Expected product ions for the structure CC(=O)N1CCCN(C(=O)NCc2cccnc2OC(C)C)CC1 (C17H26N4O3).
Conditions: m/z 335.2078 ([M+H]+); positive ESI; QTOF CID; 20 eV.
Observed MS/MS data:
S, > 30 % | 143.118 [C7H15N2O+] 293.161 [C14H21N4O3+]
M, 5–30 % | 108.044 [C6H6NO+] 151.050 [C7H7N2O2+] 186.124 [C8H16N3O2+] 335.208 [C17H27N4O3+]
W, ≤ 5 % | 100.076 [C5H10NO+] 150.091 [C9H12NO+]
CCS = 171.3
